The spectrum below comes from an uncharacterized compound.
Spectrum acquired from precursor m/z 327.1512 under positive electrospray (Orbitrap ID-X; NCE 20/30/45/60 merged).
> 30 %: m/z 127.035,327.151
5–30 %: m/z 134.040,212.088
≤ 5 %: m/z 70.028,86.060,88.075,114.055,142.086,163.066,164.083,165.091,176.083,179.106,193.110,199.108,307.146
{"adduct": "[M+H]+", "neutral_mass": "326.1442", "precursor_ion": "C16H21F2N2O3+", "fragments": "212.088 C11H12F2NO+, 134.040 C8H5FN+, 127.035 C7H5F2+, 114.055 C5H8NO2+", "formula": "C16H20F2N2O3", "rdbe": "7", "groups": "amide; tertiary amine; benzene ring; morpholine; aryl fluoride", "smiles": "O=C(C1CN(Cc2ccc(F)c(F)c2)CCO1)N1CCOCC1"}
